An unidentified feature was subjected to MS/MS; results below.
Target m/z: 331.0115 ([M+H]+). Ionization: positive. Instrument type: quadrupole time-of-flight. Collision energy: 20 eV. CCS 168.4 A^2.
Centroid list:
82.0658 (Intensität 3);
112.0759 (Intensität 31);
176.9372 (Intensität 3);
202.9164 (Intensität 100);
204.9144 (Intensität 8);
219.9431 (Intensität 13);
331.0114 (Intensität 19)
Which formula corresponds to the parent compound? C12H15BrN2O2S. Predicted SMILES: Cc1cc(C(=O)N2CC(NC3COC3)C2)c(Br)s1. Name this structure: 1-(2-bromo-5-methylthiophene-3-carbonyl)-N-(oxetan-3-yl)azetidin-3-amine.
